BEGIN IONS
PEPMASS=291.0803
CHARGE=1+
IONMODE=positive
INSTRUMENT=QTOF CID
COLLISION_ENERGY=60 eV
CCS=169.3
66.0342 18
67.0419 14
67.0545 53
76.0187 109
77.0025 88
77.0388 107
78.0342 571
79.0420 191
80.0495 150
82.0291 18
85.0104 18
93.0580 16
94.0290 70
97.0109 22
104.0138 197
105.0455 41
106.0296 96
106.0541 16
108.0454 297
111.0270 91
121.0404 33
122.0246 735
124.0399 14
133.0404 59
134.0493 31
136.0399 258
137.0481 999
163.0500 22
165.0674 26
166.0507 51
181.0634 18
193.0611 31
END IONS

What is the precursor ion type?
[M+H]+
How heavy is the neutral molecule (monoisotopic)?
290.0725
What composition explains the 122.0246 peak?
C6H4NO2+
Anyone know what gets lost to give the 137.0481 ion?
C7H8NOS
Proposed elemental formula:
C14H14N2O3S
Note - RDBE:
9
Groups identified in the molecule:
ester, amide, methoxy, pyridine, thiophene
Give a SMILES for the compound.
COC(=O)c1cncc(C(=O)NCCc2ccsc2)c1
Title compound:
methyl 5-{[2-(thiophen-3-yl)ethyl]carbamoyl}pyridine-3-carboxylate
